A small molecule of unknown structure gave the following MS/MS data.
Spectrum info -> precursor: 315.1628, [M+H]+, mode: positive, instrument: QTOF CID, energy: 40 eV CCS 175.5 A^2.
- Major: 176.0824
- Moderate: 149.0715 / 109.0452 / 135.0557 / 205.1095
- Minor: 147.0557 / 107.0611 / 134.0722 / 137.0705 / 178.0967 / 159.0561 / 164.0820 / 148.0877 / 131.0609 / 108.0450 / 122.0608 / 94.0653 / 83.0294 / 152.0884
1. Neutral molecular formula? C17H19FN4O
2. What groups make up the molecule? tertiary amine; benzene ring; furan; pyrimidine; aryl fluoride
3. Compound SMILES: Cc1oc2nc(CN(C)Cc3cccc(F)c3)nc(N)c2c1C
